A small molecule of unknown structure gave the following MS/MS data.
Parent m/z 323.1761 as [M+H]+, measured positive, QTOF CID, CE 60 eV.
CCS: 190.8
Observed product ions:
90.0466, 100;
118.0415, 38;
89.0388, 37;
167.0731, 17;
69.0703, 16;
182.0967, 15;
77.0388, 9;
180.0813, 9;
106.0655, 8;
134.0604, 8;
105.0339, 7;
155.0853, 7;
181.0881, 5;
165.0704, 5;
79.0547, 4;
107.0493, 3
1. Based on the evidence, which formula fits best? C20H22N2O2
2. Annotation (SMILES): O=C(Nc1ccccc1)c1ccc(CNC(=O)C2CCCC2)cc1
